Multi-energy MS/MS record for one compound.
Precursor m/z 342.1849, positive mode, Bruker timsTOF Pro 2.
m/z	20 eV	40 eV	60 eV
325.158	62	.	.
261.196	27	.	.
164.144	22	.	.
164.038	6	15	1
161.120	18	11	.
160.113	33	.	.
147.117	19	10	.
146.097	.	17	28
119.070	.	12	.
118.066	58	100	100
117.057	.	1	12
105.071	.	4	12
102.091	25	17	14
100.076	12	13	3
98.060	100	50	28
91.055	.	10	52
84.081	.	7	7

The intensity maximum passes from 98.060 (C5H8NO+) at low energy to 118.066 (C8H8N+) at high energy.
adduct: [M+H]+
fragments: 325.158 C16H25N2O3S+; 164.144 C11H18N+; 164.038 C5H10NO3S+; 161.120 C11H15N+; 160.113 C11H14N+; 147.117 C11H15+; 146.097 C10H12N+; 118.066 C8H8N+
formula: C16H27N3O3S
smiles: CC1CN(S(=O)(=O)NCC(N)c2ccc(C(C)C)cc2)CCO1
